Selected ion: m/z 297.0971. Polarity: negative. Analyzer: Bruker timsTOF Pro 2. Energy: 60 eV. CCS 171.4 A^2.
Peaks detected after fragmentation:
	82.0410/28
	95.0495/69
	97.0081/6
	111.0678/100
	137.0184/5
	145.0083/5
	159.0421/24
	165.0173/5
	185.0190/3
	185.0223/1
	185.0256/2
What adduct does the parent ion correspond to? [M-H]-. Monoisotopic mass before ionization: 298.1041. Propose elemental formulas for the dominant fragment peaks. 165.0173 C9H3F2O-; 159.0421 C8H6F3-; 145.0083 C9H2FO-; 111.0678 C4H7N4-; 97.0081 C8H-; 82.0410 C3H4N3-. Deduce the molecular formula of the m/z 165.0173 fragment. C9H3F2O-. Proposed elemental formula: C13H13F3N4O. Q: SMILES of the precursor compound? Cc1nc(CNC(=O)Cc2cccc(C(F)(F)F)c2)n[nH]1.
